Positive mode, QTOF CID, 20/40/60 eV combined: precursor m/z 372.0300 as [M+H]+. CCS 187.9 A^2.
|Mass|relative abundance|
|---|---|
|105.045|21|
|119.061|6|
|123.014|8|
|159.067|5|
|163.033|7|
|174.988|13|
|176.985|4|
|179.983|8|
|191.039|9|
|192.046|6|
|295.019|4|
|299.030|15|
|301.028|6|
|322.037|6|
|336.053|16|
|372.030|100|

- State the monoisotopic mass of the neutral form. 371.0219
- Can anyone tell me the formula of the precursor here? C14H10ClF3N5S+
- Main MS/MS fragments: 336.053 C14H9F3N5S+; 191.039 C8H7N4S+; 179.983 C6H2ClF3N+
- What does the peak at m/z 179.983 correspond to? C6H2ClF3N+
- Which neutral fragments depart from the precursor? ClH (hydrogen chloride) to 336.053
- So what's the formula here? C14H9ClF3N5S
- Unsaturation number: 11
- Predicted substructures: pyridine, trifluoromethyl, aryl chloride
- Propose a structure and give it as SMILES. Cn1c(Sc2ncc(C(F)(F)F)cc2Cl)nnc1-c1ccncc1
